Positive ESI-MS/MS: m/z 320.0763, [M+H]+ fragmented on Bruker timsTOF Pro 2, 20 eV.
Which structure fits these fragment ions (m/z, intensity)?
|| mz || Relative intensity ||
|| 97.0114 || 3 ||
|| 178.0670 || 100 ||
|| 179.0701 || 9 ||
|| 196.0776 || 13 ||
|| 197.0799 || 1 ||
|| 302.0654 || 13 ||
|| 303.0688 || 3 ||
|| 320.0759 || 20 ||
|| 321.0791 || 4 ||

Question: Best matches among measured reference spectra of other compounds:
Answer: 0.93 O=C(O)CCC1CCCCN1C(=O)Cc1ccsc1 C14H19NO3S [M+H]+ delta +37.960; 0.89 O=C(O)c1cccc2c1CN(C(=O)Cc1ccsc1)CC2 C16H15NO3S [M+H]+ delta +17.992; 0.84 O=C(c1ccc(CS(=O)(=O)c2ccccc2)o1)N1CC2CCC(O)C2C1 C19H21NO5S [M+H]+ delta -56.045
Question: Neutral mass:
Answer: 319.0678
Question: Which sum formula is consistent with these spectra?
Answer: C16H14FNO3S
Question: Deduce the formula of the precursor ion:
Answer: C16H15FNO3S+
Question: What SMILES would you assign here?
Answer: O=C(O)c1ccc(F)c2c1CN(C(=O)Cc1ccsc1)CC2
